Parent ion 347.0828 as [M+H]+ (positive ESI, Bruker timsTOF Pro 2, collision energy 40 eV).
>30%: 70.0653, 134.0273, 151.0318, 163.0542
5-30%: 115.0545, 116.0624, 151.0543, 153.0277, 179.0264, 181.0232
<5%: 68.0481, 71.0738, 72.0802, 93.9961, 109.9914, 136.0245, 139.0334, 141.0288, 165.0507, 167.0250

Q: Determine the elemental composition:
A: C14H19ClN2O4S
Q: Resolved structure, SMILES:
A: O=C(O)C(CNS(=O)(=O)N1CCCC1)Cc1cccc(Cl)c1
